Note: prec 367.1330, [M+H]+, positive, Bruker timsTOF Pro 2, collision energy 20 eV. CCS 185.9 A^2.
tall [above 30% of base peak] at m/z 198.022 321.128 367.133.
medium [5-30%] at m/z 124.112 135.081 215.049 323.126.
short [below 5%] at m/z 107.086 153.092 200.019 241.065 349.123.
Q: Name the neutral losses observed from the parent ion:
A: CH2O2 (formic acid (or H2O + CO)) to 321.128
Q: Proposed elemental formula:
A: C17H22N2O5S
Q: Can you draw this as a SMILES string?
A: CNS(=O)(=O)c1cccc(C(=O)N2C(C(=O)O)CC3CCCCC32)c1
